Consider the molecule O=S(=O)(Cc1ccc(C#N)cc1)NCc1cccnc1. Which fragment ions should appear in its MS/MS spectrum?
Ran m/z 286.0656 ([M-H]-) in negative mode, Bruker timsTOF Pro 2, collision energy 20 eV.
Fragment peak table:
286.067:423, 180.013:47, 170.015:55, 116.051:999, 63.963:51
CCS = 165.3
